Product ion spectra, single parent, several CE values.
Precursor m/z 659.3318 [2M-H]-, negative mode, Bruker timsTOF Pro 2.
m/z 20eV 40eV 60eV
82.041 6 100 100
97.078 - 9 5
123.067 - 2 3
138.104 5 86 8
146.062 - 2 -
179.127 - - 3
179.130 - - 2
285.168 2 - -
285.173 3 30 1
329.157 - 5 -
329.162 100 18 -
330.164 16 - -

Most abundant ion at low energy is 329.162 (C17H21N4O3-); at high energy it is 82.041 (C3H4N3-).
{"fragments": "329.162 C17H21N4O3-; 285.173 C16H21N4O-; 138.104 C7H12N3-; 82.041 C3H4N3-", "formula": "C17H22N4O3", "smiles": "CC(C)Cn1ncnc1CN1CCOc2ccccc2C1C(=O)O"}
